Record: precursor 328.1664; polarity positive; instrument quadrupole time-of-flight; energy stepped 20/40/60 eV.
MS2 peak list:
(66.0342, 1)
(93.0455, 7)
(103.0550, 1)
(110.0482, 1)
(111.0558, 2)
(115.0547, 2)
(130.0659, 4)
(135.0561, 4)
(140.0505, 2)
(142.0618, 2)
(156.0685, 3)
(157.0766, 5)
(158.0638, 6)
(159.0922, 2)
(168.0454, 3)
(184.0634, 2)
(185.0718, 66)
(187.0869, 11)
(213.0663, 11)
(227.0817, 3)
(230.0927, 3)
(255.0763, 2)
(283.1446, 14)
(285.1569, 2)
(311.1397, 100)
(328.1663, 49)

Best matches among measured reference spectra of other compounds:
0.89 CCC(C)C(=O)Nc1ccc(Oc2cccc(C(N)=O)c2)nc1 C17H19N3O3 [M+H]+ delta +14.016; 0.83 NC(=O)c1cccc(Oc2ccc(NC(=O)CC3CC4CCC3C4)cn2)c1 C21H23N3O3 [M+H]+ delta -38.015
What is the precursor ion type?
[M+H]+
Candidate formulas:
C11H27ClN5O2P (+0.1 ppm), C11H21N9OS (+0.4 ppm), C18H21N3O3 (+2.5 ppm), C18H21F4N (-5.8 ppm), C11H26FN5OS2 (+8.7 ppm); 36 CHNOPSFCl formulas within 10 ppm
Anyone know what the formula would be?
C18H21N3O3
Equivalents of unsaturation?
10
What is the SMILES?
CC(C)(C)CC(=O)Nc1ccc(Oc2cccc(C(N)=O)c2)nc1
